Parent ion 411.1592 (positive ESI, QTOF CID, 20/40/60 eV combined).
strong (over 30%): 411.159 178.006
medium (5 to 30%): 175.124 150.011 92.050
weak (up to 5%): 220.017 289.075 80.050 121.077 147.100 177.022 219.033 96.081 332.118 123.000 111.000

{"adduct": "[M+H]+", "neutral_mass": "410.1510", "precursor_ion": "C22H24ClN4O2+", "fragments": "178.006 C9H5ClNO+; 150.011 C8H5ClN+; 92.050 C6H6N+", "formula": "C22H23ClN4O2", "rdbe": "13", "groups": "amide; tertiary amine; benzene ring; pyridine; piperidine; aryl chloride", "smiles": "Cc1onc(-c2ccccc2Cl)c1C(=O)NC1CCN(Cc2ccncc2)CC1", "name": "3-(2-chlorophenyl)-5-methyl-N-{1-[(pyridin-4-yl)methyl]piperidin-4-yl}-1,2-oxazole-4-carboxamide"}
